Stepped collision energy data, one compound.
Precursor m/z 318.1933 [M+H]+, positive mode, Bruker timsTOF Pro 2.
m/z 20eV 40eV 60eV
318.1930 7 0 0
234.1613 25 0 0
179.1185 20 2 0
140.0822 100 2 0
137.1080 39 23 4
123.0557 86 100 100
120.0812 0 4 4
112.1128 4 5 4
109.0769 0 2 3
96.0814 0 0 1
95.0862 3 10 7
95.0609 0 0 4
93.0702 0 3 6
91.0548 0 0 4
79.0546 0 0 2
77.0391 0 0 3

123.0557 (C6H7N2O+) becomes the base peak at high energy, while 140.0822 (C6H10N3O+) holds that role at low energy.
Question: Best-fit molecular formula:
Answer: C16H23N5O2
Question: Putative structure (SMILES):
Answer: o1nc(C2(NC(=O)c3n[nH]c(C)c3C)CCCCCC2)nc1C
